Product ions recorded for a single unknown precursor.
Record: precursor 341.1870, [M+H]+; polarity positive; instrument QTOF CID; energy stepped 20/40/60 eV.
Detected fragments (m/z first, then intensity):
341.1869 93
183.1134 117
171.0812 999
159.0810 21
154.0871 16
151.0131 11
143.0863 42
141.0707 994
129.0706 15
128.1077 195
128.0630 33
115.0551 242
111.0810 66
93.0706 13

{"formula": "C20H24N2O3", "groups": "methoxy; urea; benzene ring", "smiles": "COc1ccc2ccccc2c1CNC(=O)NC1CC2OCCCC12"}
